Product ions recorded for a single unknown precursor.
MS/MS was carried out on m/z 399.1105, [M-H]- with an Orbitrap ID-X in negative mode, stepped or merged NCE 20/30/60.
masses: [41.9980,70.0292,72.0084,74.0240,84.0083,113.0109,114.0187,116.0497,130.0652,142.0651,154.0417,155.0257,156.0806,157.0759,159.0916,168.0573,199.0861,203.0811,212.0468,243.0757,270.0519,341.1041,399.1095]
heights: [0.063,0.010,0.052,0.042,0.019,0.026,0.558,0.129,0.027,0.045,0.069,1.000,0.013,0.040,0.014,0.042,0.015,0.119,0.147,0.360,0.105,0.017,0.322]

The [M-H]- assignment implies a neutral mass of 399.1105 + 1.0073 = 400.1178 Da.
Formula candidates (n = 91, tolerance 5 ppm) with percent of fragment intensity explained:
C15H22ClN6O3P -0.4 ppm, 96%
C14H18ClFN8O3 +0.8 ppm, 96%
C13H18FN8O4P +1.3 ppm, 96%
C18H23F2N2O2PS -2.0 ppm, 99%
C21H21ClN2O4 -3.0 ppm, 100%
Candidate C21H21ClN2O4 preferred (-3.0 ppm, RDBE 12); candidates such as C18H23F2N2O2PS achieve the same coverage only with more heteroatom kinds.
Consistent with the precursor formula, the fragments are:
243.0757 C13H11N2O3-, loss of C8H9ClO
212.0468 C10H11ClNO2-, loss of C11H9NO2
203.0811 C11H11N2O2-, loss of C10H9ClO2
116.0497 C8H6N-, loss of C13H14ClNO4
114.0187 C4H4NO3-, loss of C17H16ClNO
Substructure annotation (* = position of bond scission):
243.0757 *CC(=O)NC(Cc1c[nH]c2ccccc12)C(=O)O
212.0468 *NC(=O)COc1cc(C)c(Cl)c(C)c1
203.0811 *NC(Cc1c[nH]c2ccccc12)C(=O)O
116.0497 *c1c[nH]c2ccccc12
Ontology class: Carboxylic acids and derivatives
The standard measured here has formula C21H21ClN2O4 and structure Cc1cc(OCC(=O)NC(Cc2c[nH]c3ccccc23)C(=O)O)cc(C)c1Cl.
